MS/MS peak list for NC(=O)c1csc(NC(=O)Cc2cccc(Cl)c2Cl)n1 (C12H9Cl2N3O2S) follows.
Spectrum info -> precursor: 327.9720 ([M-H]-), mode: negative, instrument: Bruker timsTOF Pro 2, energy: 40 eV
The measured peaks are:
{"mz": [158.977,99.001,184.955,191.001,142.008,114.996,248.990,71.990],
 "rel": [1.00,0.34,0.30,0.28,0.28,0.15,0.07,0.05]}
